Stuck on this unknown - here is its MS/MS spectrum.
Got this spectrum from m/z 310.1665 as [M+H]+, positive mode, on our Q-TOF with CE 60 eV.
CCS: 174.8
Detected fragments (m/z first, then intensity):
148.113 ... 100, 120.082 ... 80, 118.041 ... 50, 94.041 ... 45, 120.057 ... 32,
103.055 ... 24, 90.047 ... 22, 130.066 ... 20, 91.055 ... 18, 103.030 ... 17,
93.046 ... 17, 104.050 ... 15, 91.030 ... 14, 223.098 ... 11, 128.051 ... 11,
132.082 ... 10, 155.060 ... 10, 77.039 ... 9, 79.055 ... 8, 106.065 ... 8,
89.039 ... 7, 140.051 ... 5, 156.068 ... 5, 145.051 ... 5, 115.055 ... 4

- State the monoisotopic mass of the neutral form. 309.1590
- Give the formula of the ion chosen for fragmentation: C17H20N5O+
- Assigned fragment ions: 148.113 C10H14N+; 130.066 C9H8N+; 120.082 C8H10N+; 120.057 C6H6N3+; 118.041 C6H4N3+; 103.055 C8H7+; 91.055 C7H7+; 90.047 C7H6+
- Identify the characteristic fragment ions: 91.055 = benzyl/tropylium
- What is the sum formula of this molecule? C17H19N5O
- double_bond_equivalents: 11
- Moieties: amide; tertiary amine; benzene ring; pyrazole; pyrimidine
- Deduced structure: CCN(C)C(C(=O)Nc1ccnc2ccnn12)c1ccccc1
